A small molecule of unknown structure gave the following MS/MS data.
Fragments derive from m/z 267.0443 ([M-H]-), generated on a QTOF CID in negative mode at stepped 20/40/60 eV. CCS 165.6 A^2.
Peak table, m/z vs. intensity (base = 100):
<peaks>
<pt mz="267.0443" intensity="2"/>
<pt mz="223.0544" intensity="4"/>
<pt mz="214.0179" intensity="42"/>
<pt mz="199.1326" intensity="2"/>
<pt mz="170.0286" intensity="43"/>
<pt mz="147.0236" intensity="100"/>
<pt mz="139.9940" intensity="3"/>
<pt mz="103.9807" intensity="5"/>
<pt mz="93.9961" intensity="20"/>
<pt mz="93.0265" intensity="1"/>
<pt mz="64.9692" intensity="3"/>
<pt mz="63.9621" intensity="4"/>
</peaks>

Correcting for [M-H]-, the parent compound comes out at 267.0443 + 1.0073 = 268.0516 Da.
Only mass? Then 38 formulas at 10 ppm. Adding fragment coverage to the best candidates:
C11H12N2O4S -0.8 ppm, 97%
C6H13ClN6O2S +2.4 ppm, 97%
C6H12F4N2O3S +4.1 ppm, 96%
C8H13FN2O5S -5.0 ppm, 95%
Equal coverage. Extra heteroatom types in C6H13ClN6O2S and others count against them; C11H12N2O4S stands (-0.8 ppm, RDBE 7).
Peak-by-peak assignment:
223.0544 C10H11N2O2S-, loss of carbon dioxide (CO2)
214.0179 C8H8NO4S-, loss of C3H3N
170.0286 C7H8NO2S-, loss of C4H3NO2
147.0236 C4H7N2O2S-, loss of C7H4O2
103.9807 C2H2NO2S-, loss of C9H9NO2
93.9961 CH4NO2S-, loss of C10H7NO2
64.9692 HO2S-, loss of C11H10N2O2
63.9621 O2S-, loss of C11H11N2O2
Portions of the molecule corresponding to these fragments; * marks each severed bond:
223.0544 *c1cccc(S(=O)(=O)N(C)CCC#N)c1
214.0179 *N(C)S(=O)(=O)c1cccc(C(=O)O)c1
170.0286 *c1cccc(S(=O)(=O)N(*)C)c1
147.0236 *S(=O)(=O)N(C)CCC#N
Result: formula C11H12N2O4S, SMILES CN(CCC#N)S(=O)(=O)c1cccc(C(=O)O)c1
